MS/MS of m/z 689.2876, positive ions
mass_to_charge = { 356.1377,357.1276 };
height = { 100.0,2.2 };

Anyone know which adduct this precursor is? [2M+Na]+
Composition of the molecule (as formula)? C17H20FN3O3
MS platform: Bruker timsTOF Pro 2
Collision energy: 20/40/60 eV combined
CCS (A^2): 259.4
